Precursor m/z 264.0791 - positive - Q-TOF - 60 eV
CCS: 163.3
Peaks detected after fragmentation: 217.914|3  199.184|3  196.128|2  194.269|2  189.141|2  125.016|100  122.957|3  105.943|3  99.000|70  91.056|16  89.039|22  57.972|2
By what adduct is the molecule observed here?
[M+H-H2O]+
Assigned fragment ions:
125.016 C7H6Cl+, 91.056 C7H7+, 89.039 C7H5+
Which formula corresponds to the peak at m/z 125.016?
C7H6Cl+
From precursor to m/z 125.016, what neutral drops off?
C7H9NO2
Molecular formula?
C14H16ClNO3
What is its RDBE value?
7
Functional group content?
carboxylic acid; amide; benzene ring; aryl chloride
Compound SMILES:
O=C(NCC1(C(=O)O)CCC1)c1cccc(Cl)c1C
